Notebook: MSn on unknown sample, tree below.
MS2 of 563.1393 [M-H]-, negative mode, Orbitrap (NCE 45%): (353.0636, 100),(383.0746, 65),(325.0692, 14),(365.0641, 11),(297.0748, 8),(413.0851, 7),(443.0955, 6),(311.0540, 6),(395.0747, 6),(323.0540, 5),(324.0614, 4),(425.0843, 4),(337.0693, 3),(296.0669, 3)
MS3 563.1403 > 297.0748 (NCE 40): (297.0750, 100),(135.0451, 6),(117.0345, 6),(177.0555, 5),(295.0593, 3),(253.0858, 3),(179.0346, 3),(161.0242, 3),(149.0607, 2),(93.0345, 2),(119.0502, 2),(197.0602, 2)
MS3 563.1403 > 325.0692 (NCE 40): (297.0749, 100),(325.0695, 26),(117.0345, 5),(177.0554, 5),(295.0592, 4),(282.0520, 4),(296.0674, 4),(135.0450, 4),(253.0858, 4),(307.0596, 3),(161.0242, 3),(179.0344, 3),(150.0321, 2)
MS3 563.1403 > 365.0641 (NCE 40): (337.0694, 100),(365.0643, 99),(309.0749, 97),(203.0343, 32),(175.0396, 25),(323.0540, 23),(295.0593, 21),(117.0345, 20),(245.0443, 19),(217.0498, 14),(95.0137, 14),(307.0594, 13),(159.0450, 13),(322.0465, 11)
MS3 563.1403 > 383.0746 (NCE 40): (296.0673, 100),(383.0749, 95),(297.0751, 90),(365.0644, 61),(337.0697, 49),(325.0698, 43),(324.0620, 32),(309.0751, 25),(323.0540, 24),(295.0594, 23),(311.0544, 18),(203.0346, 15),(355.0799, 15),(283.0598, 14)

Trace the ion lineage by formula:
C26H27O14- -(C9H14O9)-> C17H13O5-
C26H27O14- -(C8H14O8)-> C18H13O6-
C26H27O14- -(C6H14O7)-> C20H13O7-
C26H27O14- -(C6H12O6)-> C20H15O8-
FORMULA	C26H28O14
CLASS	Phenylpropanoids and polyketides > Flavonoids > Flavonoid glycosides
NP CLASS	Shikimates and Phenylpropanoids > Flavonoids
NAME	Corymboside
SMILES	OC1C(O)COC(c2c(O)c(C3OC(CO)C(O)C(O)C3O)c3oc(-c4ccc(O)cc4)cc(=O)c3c2O)C1O
REPORTED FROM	Passiflora incarnata, Vicia faba and 38 more
